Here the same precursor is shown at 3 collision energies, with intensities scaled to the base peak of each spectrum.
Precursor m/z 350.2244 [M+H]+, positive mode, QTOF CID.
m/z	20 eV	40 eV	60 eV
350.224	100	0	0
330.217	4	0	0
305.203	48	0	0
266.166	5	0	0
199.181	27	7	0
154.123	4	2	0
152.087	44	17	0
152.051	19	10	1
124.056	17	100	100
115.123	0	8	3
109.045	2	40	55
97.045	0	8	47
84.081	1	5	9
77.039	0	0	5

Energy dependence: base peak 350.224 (C19H29FN3O2+) at low CE -> 124.056 (C7H7FN+) at high CE.
Question: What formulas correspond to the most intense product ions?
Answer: 305.203 C18H26FN2O+, 199.181 C11H23N2O+, 152.087 C9H11FN+, 152.051 C8H7FNO+, 124.056 C7H7FN+, 109.045 C7H6F+, 97.045 C6H6F+
Question: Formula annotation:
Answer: C19H28FN3O2
Question: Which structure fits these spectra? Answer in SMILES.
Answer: CCCCC(=O)N1CCC(CN(C)C(C(N)=O)c2ccc(F)cc2)C1
Question: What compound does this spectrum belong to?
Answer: 2-(4-fluorophenyl)-2-{methyl[(1-pentanoylpyrrolidin-3-yl)methyl]amino}acetamide
